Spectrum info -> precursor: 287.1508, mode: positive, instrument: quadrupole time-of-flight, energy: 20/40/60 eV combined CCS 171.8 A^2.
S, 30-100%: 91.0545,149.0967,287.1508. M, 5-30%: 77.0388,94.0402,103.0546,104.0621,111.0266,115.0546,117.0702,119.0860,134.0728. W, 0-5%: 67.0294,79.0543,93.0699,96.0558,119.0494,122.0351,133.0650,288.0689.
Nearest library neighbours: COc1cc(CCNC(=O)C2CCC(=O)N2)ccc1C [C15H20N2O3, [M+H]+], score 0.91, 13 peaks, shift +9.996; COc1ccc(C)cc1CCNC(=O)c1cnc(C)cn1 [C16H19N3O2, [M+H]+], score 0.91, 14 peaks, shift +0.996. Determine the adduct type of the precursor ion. [M+H]+. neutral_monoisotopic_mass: 286.1430. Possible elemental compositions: C15H18N4O2 (+1.9 ppm), C10H19ClN8 (+4.9 ppm), C10H18F4N4O (+6.5 ppm); 23 CHNOPSFCl formulas within 10 ppm. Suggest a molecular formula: C15H18N4O2. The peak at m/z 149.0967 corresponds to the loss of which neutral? C5H6N4O. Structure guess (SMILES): COc1ccc(C)cc1CCNC(=O)c1nccnc1N.
